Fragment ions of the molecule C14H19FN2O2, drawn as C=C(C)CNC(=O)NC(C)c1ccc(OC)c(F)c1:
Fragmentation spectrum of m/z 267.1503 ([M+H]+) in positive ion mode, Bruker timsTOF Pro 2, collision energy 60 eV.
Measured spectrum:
strong (>30%): 77.039 [C6H5+] 103.054 [C8H7+] 109.045 [C7H6F+] 138.048 [C8H7FO+]
medium (5-30%): 75.023 [C6H3+] 83.029 [C5H4F+] 89.039 [C7H5+] 90.046 [C7H6+] 91.054 [C7H7+] 95.029 [C6H4F+] 97.045 [C6H6F+] 101.039 [C8H5+] 112.032 [C6H5FO+] 118.042 [C8H6O+] 121.045 [C8H6F+] 122.053 [C8H7F+] 137.040 [C8H6FO+] 153.071 [C9H10FO+]
weak (<5%): 79.054 [C6H7+] 96.037 [C6H5F+]
Ion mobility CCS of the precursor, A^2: 161.4
